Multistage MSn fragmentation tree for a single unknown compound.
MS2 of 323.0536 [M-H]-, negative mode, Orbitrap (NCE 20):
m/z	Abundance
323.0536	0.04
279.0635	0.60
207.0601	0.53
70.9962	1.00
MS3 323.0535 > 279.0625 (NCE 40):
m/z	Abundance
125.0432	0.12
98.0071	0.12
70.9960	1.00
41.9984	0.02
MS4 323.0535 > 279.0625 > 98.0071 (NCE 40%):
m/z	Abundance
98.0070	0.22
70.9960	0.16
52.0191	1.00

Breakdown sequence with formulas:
C14H15N2O3S2- -(CO2)-> C13H15N2OS2- -(C9H11NOS)-> C4H4NS-
Formula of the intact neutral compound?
C14H16N2O3S2
Structure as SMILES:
CCc1sc(C(=O)NCc2nc(C)c(C(=O)O)s2)cc1C
